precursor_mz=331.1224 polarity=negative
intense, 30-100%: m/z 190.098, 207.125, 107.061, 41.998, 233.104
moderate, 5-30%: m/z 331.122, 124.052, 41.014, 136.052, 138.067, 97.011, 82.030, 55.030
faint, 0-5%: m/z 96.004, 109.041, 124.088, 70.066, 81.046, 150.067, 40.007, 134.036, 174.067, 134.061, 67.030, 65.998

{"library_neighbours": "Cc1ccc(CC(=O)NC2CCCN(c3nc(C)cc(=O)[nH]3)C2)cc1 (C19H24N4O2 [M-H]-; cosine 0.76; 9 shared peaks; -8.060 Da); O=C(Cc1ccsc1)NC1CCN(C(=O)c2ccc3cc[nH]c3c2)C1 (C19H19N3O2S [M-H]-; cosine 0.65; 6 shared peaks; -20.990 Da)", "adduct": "[M-H]-", "formula": "C16H20N4O2S", "precursor_ion": "C16H19N4O2S-", "smiles": "c1csc(CC(=O)NC2CCN(c3nc(=O)cc(C)[nH]3)CC2)c1", "instrument": "Orbitrap ID-X, MSn scans merged into one pseudo-MS2", "collision_energy": "merged NCE 20/40/45/60"}
